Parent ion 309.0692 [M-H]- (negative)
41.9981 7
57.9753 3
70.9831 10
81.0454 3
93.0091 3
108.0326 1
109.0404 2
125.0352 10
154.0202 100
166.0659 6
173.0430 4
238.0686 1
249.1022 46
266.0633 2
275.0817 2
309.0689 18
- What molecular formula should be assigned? C17H14N2O2S
- Which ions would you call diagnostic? 41.9981 = cyanate
- double_bond_equivalents: 12
- Which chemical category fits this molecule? Benzenoids > Naphthalenes
- SMILES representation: Cc1cc(=O)nc(SCC(=O)c2cccc3ccccc23)[nH]1
- Instrument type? Orbitrap ID-X
- CE: NCE 20/30/60 merged
